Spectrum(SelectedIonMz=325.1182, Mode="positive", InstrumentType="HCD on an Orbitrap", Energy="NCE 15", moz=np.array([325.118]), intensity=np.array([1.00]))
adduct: [M+H]+
candidate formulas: C18H16N2O4 (-0.3 ppm), C15H20ClF3O2 (+1.6 ppm), C7H19ClF2N6O4 (-4.7 ppm); 30 CHNOPSFCl formulas within 5 ppm
formula: C18H16N2O4
precursor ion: C18H17N2O4+
rdbe: 12
